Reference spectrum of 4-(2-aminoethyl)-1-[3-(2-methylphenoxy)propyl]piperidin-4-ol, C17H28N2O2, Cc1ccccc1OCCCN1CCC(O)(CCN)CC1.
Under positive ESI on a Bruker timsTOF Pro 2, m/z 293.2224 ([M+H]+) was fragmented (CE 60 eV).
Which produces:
{"peak_list": [[68.050,0.04],[70.065,0.06],[77.039,0.06],[79.054,0.09],[81.069,0.09],[82.065,0.08],[84.082,0.05],[91.054,0.37],[93.071,0.05],[94.065,0.06],[96.081,0.24],[98.096,0.04],[108.081,0.03],[110.097,1.00],[112.112,0.04],[121.065,0.12],[122.097,0.07],[140.107,0.05]]}
CCS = 169.7
